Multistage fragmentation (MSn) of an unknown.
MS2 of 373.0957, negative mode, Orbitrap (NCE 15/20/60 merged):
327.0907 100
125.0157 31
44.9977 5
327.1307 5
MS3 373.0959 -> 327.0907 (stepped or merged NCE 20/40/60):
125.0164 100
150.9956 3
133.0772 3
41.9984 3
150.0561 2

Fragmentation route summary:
C19H18ClN2O4- -(CH2O2)-> C18H16ClN2O2-
adduct	[M+HCOO]-
formula	C18H17ClN2O2
smiles	c1cc(Cl)ccc1CC(=O)Nc1ccc2c(c1)N(C(C)=O)CC2
